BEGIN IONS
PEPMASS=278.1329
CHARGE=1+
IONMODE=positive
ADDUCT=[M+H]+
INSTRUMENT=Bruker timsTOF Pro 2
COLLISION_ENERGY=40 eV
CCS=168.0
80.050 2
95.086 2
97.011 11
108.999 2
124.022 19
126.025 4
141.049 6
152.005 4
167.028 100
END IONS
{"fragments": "167.028 C7H7N2OS+, 152.005 C6H4N2OS+, 141.049 C6H9N2S+, 126.025 C5H6N2S+, 124.022 C6H6NS+", "formula": "C14H19N3OS", "rdbe": "7", "groups": "urea, thioether, pyridine, piperidine, pyrrolidine", "smiles": "CSc1ccc(NC(=O)N2CC3C(C2)C3(C)C)nc1"}
